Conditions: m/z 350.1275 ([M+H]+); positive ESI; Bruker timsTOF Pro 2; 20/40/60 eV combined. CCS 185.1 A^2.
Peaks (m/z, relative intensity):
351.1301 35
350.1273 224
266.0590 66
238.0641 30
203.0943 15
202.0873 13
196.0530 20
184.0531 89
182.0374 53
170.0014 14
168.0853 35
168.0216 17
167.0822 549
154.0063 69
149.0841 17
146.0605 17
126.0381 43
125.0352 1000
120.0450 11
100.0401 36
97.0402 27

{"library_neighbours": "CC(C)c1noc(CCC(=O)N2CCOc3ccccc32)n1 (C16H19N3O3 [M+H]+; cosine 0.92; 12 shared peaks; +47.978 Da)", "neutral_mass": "349.1193", "candidate_formulas": "C14H23NO7S (+2.0 ppm), C17H20ClN3O3 (+2.6 ppm), C12H20FN5O4S (-5.1 ppm); 81 CHNOPSFCl formulas within 10 ppm", "formula": "C17H20ClN3O3", "precursor_ion": "C17H21ClN3O3+", "fragments": "184.0531 C9H11ClNO+, 182.0374 C9H9ClNO+, 167.0822 C8H11N2O2+, 154.0063 C7H5ClNO+, 125.0352 C5H5N2O2+", "groups": "amide; benzene ring; aryl chloride", "smiles": "CC1CN(C(=O)CCc2nc(C(C)C)no2)c2cccc(Cl)c2O1"}
